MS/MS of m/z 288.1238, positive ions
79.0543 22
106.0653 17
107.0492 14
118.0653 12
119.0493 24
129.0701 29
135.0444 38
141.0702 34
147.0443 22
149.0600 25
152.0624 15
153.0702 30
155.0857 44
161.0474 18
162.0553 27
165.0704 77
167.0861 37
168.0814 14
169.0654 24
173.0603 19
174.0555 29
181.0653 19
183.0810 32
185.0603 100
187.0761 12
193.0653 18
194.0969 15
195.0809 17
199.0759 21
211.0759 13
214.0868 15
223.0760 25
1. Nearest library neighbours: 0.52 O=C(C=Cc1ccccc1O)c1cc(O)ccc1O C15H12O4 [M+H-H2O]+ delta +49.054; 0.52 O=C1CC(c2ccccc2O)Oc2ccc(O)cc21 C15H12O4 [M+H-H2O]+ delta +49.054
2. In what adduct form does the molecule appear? [M+H]+
3. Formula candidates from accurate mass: C10H23Cl2N3O2 (-0.7 ppm), C8H19ClFN5O3 (+1.7 ppm), C16H17NO4 (+2.7 ppm), C14H19F2NOS (+3.4 ppm); 13 CHNOPSFCl formulas within 5 ppm
4. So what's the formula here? C16H17NO4
5. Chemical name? Hippagine
6. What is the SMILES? OC1C=C2C3CN(Cc4cc5c(cc43)OCO5)C2CC1O
7. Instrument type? Orbitrap ID-X
8. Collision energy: NCE 60%
